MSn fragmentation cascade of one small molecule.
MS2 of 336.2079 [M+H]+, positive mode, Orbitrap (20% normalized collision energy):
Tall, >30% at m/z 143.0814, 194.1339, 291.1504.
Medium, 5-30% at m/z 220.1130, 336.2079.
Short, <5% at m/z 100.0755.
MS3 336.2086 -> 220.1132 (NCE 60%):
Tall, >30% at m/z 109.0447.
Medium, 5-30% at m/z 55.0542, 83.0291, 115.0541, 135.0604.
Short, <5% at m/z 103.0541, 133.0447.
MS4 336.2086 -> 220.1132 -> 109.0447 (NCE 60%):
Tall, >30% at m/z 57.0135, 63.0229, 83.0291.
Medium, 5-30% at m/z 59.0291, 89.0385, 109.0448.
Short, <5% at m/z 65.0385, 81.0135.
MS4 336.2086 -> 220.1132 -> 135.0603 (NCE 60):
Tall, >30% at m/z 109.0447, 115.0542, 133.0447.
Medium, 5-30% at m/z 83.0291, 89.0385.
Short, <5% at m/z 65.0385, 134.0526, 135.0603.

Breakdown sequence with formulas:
C18H27FN3O2+ -(C5H12N2O)-> C13H15FNO+ -(C6H9NO)-> C7H6F+
C18H27FN3O2+ -(C5H12N2O)-> C13H15FNO+ -(C4H7NO)-> C9H8F+
{"formula": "C18H26FN3O2", "smiles": "N1(C(=O)NCCC(=O)N(C)C)CCC(Cc2cccc(F)c2)CC1"}
